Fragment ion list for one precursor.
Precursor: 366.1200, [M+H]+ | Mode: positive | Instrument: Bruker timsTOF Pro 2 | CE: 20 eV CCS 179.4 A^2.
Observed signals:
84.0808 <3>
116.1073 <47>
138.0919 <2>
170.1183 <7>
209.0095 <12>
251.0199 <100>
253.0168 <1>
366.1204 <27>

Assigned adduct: [M+H]+. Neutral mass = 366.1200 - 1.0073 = 365.1127 Da.
100 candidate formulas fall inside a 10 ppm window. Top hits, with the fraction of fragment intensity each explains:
C18H15N5O4 +0.9 ppm, 99%
C14H20FNO9 +1.4 ppm, 99%
C18H23NO3S2 +2.2 ppm, 99%
C15H19ClF3N3O2 +2.6 ppm, 99%
Candidates C15H19ClF3N3O2 and C18H15N5O4 explain the spectrum equally; C15H19ClF3N3O2 is correct (+2.6 ppm, RDBE 6).
Breaking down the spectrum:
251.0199 C9H7ClF3N2O+, loss of C6H13NO
209.0095 C7H5ClF3N2+, loss of C8H15NO2
170.1183 C9H16NO2+, loss of C6H4ClF3N2
116.1073 C6H14NO+, loss of C9H6ClF3N2O
84.0808 C5H10N+, loss of C10H10ClF3N2O2; tetrahydropyridinium (piperidine type)
Verdict: COC1CCCN(C(=O)CCNc2ncc(C(F)(F)F)cc2Cl)C1 (formula C15H19ClF3N3O2).
